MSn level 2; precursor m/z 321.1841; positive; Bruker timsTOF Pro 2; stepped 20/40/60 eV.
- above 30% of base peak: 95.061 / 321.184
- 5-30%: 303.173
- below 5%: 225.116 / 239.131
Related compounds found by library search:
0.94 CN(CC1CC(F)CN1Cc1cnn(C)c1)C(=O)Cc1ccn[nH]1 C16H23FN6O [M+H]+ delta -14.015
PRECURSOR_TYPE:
[M+H]+
So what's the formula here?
C15H21FN6O
Substance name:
N-{[(2S,4S)-4-fluoro-1-[(1-methyl-1H-pyrazol-4-yl)methyl]pyrrolidin-2-yl]methyl}-2-(1H-pyrazol-5-yl)acetamide
Assigned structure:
O=C(Cc1ccn[nH]1)NCC1CC(F)CN1Cc1cnn(C)c1
